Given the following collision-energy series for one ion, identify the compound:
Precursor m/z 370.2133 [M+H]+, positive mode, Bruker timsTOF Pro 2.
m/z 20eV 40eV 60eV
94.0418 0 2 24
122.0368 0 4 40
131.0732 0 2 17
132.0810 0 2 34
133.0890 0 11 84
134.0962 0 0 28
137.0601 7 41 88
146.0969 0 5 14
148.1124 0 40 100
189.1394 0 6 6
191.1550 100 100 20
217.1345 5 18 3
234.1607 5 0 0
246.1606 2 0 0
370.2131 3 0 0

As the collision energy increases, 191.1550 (C12H19N2+) gives way to 148.1124 (C10H14N+) as the dominant ion.
Question: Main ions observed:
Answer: 217.1345 C13H17N2O+, 191.1550 C12H19N2+, 148.1124 C10H14N+, 146.0969 C10H12N+, 137.0601 C8H9O2+, 133.0890 C9H11N+, 132.0810 C9H10N+, 131.0732 C9H9N+
Question: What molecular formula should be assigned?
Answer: C21H27N3O3
Question: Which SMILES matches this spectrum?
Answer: COc1cc(CNC(=O)N2CCN(c3cccc(C)c3C)CC2)ccc1O
